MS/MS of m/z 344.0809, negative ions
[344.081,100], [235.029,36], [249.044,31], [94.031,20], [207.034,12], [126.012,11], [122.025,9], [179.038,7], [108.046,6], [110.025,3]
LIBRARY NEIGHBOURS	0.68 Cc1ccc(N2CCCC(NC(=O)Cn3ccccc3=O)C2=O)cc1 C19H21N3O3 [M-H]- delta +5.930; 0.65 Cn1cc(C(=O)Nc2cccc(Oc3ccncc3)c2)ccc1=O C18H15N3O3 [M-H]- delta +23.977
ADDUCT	[M-H]-
NEUTRAL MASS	345.0880
CANDIDATE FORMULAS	C17H16ClN3O3 (+0.5 ppm), C9H20ClN5O5S (+2.3 ppm), C15H15N5O3S (-4.0 ppm), C15H15ClF3N3O (+7.5 ppm), C20H12FN3O2 (-9.2 ppm); 83 CHNOPSFCl formulas within 10 ppm
FORMULA	C17H16ClN3O3
GROUPS	amide, lactam, benzene ring, pyridine, aryl chloride
SMILES	O=C(Cn1ccccc1=O)NC1CCN(c2cccc(Cl)c2)C1=O
INSTRUMENT	Bruker timsTOF Pro 2
COLLISION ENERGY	20 eV
CCS	184.8
